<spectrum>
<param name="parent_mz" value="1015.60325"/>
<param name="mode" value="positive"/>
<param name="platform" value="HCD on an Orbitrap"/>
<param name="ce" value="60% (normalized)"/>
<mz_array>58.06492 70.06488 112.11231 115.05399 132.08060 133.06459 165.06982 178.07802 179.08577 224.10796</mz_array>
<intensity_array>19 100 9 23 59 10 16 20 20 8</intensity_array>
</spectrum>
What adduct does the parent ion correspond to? [M+H]+. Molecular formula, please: C58H78N8O8. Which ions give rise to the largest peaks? 70.06488 C4H8N+, 58.06492 C3H8N+. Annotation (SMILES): CNC(C)C(=O)NC(C(=O)N1CCCC1C(=O)NC1c2ccccc2CC1OCC#CC#CCOC1Cc2ccccc2C1NC(=O)C1CCCN1C(=O)C(NC(=O)C(C)NC)C1CCCCC1)C1CCCCC1.
